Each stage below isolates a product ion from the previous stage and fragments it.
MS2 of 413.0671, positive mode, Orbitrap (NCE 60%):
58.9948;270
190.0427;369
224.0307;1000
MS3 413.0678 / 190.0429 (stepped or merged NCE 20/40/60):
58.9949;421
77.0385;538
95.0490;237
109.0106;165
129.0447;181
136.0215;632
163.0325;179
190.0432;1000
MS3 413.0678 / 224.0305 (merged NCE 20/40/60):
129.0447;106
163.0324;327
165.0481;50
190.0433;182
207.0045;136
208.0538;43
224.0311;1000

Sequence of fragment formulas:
C18H17N6S3+, minus C9H9N3S2 gives C9H8N3S+
C18H17N6S3+, minus C9H7N3S gives C9H10N3S2+
Determine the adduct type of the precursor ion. [M+H]+. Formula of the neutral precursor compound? C18H16N6S3. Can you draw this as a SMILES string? S(Cc1nnc(Nc2ccccc2)s1)c1nc(N)c2c3c(sc2n1)CCC3.
